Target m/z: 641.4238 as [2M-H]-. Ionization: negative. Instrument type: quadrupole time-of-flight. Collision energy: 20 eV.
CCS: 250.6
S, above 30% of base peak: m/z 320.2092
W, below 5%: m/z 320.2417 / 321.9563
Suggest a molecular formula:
C16H27N5O2
Main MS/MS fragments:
320.2092 C16H26N5O2-
